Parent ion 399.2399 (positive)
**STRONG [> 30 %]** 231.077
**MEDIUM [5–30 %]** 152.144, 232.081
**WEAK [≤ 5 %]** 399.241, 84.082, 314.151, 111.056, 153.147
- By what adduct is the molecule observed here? [M+H]+
- Identify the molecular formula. C22H30N4O3
- What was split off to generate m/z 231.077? C10H20N2
- Telltale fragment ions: 84.082 = tetrahydropyridinium (piperidine type)
- What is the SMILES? CCc1nc(COc2ccc(C(=O)NC3CCN(C4CCCC4)CC3)cc2)no1
- Best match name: N-(1-cyclopentylpiperidin-4-yl)-4-[(5-ethyl-1,2,4-oxadiazol-3-yl)methoxy]benzamide
- MS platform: Bruker timsTOF Pro 2
- CE: 40 eV
- CCS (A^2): 210.5
